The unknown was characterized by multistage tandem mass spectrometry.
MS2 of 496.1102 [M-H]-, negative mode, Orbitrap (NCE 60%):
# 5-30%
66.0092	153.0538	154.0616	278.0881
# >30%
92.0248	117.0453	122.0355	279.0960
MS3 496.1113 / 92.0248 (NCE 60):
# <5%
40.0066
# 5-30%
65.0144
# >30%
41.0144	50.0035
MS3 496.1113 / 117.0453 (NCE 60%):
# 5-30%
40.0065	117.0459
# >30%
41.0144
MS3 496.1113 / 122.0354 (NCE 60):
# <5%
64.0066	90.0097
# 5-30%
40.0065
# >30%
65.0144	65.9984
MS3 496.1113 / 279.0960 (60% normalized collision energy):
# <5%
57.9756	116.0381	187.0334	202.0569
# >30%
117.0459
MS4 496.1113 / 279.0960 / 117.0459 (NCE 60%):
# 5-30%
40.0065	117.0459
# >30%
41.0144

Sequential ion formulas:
C23H22N5O4S2-, minus C19H20N2O4S2 gives C4H2N3-
C23H22N5O4S2-, minus C18H18N2O3S2 gives C5H4N3O-
C23H22N5O4S2-, minus C6H7N3O4S gives C17H15N2S-
formula: C23H23N5O4S2
smiles: CCc1ccc(-c2csc(Nc3ccc(S(=O)(=O)Nc4cc(OC)nc(OC)n4)cc3)n2)cc1
